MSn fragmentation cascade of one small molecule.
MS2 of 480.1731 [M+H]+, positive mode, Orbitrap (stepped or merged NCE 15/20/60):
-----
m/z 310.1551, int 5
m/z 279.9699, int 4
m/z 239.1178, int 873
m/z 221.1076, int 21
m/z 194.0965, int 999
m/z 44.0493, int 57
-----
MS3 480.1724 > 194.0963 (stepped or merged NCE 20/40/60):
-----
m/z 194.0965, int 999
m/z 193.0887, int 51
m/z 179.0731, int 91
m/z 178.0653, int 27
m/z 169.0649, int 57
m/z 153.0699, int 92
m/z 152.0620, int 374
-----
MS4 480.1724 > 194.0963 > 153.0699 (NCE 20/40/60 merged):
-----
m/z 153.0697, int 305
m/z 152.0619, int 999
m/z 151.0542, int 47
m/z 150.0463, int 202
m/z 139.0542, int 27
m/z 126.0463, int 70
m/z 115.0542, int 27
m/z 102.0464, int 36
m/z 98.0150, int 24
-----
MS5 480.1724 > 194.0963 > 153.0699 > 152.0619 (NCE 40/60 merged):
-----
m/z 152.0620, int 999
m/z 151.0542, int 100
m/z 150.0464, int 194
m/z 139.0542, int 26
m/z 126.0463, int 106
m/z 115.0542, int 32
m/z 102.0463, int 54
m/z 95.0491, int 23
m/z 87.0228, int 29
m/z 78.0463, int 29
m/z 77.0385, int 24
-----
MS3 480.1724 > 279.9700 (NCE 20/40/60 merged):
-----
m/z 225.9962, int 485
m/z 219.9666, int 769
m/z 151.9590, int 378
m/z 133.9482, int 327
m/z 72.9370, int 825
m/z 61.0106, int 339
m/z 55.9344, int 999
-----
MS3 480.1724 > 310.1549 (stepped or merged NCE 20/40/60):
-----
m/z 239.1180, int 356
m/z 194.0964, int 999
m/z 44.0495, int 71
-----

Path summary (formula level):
C26H24F2N3O4+ -(C12H12F2N2O4)-> C14H12N+ -(C2H3N)-> C12H9+ -(H)-> C12H8+
C26H24F2N3O4+ -(C8H4F2O2)-> C18H20N3O2+
Question: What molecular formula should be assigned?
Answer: C26H23F2N3O4
Question: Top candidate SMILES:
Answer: CC(NC(=O)C(O)c1cc(F)cc(F)c1)C(=O)NC1C(=O)N(C)c2ccccc2-c2ccccc21
